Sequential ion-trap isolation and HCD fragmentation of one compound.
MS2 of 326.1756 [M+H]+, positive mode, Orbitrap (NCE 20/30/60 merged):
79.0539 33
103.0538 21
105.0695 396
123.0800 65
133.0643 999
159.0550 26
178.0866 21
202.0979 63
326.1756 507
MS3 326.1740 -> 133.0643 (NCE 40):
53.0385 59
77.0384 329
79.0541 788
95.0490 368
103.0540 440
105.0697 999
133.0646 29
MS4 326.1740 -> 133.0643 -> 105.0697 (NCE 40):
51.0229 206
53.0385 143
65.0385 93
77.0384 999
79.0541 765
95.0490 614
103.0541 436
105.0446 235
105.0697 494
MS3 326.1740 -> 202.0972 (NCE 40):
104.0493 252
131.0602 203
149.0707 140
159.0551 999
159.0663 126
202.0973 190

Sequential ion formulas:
C20H24NO3+ -(C11H15NO2)-> C9H9O+ -(CO)-> C8H9+
1. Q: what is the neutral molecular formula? C20H23NO3
2. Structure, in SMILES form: COc1cc2c(cc1OC)CN(C(=O)c1cccc(C)c1C)CC2
